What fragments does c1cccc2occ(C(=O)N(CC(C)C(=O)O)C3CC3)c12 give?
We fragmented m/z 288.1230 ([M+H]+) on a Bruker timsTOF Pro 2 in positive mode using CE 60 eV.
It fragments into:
**s (> 30 %)** 89.039; 145.029
**m (5–30 %)** 117.034
Collision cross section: 162.8
